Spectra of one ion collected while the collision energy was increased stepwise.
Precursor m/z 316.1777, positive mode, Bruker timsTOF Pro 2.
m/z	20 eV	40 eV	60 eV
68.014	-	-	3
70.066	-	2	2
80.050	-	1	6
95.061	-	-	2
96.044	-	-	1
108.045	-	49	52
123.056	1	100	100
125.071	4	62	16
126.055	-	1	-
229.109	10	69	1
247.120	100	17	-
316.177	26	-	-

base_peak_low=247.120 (C12H15N4O2+); base_peak_high=123.056 (C6H7N2O+)
adduct	[M+H]+
formula	C16H21N5O2
smiles	c1c(OC2CCNC2)ccnc1CNC(=O)c1[nH]nc(C)c1C
